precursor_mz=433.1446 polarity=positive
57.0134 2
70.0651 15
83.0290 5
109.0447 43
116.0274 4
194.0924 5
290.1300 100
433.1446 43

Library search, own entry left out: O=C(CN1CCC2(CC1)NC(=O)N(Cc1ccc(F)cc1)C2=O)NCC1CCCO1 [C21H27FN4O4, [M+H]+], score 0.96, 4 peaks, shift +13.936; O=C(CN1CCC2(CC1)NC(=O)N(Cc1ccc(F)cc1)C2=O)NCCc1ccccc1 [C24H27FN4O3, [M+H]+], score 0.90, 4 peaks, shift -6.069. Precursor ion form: [M+H]+. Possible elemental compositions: C19H21FN6O3S (-1.5 ppm), C19H18F2N6O4 (+3.6 ppm), C14H25FN2O12 (-4.2 ppm), C13H25F5N2O6S (+4.6 ppm); 111 CHNOPSFCl formulas within 5 ppm. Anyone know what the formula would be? C19H21FN6O3S. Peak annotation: 290.1300 C15H17FN3O2+; 109.0447 C7H6F+; 70.0651 C4H8N+. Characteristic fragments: 109.0447 = fluorobenzyl. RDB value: 12. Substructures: amide; imide; tertiary amine; urea; benzene ring; piperidine; aryl fluoride. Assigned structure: Cc1nnc(NC(=O)CN2CCC3(CC2)NC(=O)N(Cc2ccc(F)cc2)C3=O)s1. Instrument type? Orbitrap ID-X, MSn scans merged into one pseudo-MS2. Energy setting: stepped or merged NCE 20/30/40/60.
